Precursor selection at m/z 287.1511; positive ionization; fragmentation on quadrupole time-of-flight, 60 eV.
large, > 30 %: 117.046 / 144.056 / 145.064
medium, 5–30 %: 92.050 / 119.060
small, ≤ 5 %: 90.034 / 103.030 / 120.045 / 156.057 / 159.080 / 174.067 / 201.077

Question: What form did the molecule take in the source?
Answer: [M+H]+
Question: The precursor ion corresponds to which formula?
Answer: C15H19N4O2+
Question: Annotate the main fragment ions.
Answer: 144.056 C8H6N3+; 119.060 C7H7N2+; 117.046 C7H5N2+; 92.050 C6H6N+
Question: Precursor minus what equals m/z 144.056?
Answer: C7H13NO2
Question: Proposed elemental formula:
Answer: C15H18N4O2
Question: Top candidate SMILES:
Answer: c1cnc(-c2cc(C(=O)N3CCCOCC3C)ccn2)[nH]1
